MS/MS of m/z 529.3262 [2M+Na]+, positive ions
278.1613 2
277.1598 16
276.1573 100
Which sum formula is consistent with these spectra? C14H23NO3. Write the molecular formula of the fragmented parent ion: C28H46N2NaO6+. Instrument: Bruker timsTOF Pro 2. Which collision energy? 20 eV. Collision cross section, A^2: 232.8.
